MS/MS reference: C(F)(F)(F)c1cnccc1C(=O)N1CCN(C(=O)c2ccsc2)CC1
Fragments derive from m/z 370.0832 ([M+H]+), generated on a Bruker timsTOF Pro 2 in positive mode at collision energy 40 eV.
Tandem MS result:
s (>30%): 110.990 [C5H3OS+]. m (5-30%): 148.037 [C6H5F3N+] 174.017 [C7H3F3NO+]. w (<5%): 82.996 146.022 [C6H3F3N+] 370.083 [C16H15F3N3O2S+].
